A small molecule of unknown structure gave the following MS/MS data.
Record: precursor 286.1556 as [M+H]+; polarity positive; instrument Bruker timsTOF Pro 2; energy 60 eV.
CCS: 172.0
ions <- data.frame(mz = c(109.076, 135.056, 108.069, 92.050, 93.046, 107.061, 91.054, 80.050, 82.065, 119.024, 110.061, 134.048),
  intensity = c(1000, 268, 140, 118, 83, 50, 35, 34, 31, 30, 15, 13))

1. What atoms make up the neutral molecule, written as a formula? C16H19N3O2
2. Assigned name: 1-(2-hydroxy-3-phenylpropyl)-3-(3-methylpyridin-4-yl)urea
3. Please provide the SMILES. Cc1cnccc1NC(=O)NCC(O)Cc1ccccc1
